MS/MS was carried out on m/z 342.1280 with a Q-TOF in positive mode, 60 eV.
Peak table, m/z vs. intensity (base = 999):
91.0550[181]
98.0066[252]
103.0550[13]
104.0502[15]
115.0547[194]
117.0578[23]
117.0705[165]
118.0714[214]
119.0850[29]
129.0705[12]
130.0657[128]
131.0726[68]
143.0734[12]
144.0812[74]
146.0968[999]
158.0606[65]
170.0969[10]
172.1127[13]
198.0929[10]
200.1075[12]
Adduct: [M+H]+
Formula: C18H19N3O2S
Smiles: O=C(NCc1nccs1)C1CC(=O)N(c2ccc3c(c2)CCC3)C1
Name: 1-(2,3-dihydro-1H-inden-5-yl)-5-oxo-N-[(1,3-thiazol-2-yl)methyl]pyrrolidine-3-carboxamide
